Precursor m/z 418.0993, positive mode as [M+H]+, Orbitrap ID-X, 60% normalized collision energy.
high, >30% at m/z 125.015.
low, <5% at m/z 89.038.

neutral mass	417.0914
formula	C20H20ClN3O3S
precursor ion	C20H21ClN3O3S+
smiles	COc1ccc(NC(=O)CSc2nccn2Cc2ccc(Cl)cc2)c(OC)c1
